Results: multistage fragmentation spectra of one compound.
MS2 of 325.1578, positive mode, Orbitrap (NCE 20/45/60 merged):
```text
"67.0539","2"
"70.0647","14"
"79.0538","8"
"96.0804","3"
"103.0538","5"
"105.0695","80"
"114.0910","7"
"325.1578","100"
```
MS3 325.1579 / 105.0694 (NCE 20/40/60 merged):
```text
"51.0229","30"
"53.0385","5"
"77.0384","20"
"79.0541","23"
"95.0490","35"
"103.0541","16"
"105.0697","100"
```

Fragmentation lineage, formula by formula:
C16H25N2O3S+, minus C8H16N2O3S gives C8H9+
Q: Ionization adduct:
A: [M+H]+
Q: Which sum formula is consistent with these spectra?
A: C16H24N2O3S
Q: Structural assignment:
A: O=S(=O)(CCc1ccccc1)NC1CN(C2CCOCC2)C1
